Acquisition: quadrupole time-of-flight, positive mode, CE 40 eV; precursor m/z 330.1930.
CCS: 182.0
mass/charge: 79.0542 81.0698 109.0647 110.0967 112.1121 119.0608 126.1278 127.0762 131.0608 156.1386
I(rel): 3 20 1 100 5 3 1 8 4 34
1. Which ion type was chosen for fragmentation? [M+H]+
2. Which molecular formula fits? C17H23N5O2
3. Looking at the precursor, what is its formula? C17H24N5O2+
4. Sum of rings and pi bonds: 9
5. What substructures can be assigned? ester; secondary amine; benzene ring
6. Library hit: ethyl 1-{[(1-phenyl-1H-1,2,3,4-tetrazol-5-yl)methyl]amino}cyclohexane-1-carboxylate
7. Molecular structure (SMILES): CCOC(=O)C1(NCc2nnnn2-c2ccccc2)CCCCC1
